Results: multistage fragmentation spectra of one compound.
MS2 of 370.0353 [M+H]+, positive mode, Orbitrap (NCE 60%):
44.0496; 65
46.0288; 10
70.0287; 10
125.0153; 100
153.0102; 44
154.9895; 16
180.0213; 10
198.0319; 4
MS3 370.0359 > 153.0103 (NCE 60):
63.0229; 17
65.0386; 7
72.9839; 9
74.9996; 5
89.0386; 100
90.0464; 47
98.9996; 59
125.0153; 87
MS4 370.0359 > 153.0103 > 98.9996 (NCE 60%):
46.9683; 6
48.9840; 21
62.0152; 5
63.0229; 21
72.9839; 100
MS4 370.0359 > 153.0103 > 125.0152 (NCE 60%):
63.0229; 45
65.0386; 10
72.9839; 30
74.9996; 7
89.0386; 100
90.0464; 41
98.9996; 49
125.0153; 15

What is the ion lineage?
C15H14Cl2N3O4+ -(C7H8ClN3O3)-> C8H6ClO+ -(C3H2O)-> C5H4Cl+
C15H14Cl2N3O4+ -(C7H8ClN3O3)-> C8H6ClO+ -(CO)-> C7H6Cl+
Based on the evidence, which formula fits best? C15H13Cl2N3O4. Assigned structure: NCCOc1ccc(Cl)cc1C(=O)Nc1ccc([N+](=O)[O-])cc1Cl.
